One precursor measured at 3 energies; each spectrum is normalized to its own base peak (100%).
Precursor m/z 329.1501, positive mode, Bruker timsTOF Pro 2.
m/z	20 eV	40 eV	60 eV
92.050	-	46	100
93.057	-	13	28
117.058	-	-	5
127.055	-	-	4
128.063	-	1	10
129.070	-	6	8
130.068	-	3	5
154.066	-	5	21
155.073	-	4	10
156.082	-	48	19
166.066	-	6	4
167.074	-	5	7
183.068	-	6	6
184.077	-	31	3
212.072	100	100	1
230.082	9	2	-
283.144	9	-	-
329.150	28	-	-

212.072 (C13H10NO2+) is most intense at low collision energy but is overtaken by 92.050 (C6H6N+) at high collision energy.
{"adduct": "[M+H]+", "formula": "C18H20N2O4", "smiles": "CCCC(NC(=O)c1cccc(OCc2cccnc2)c1)C(=O)O"}
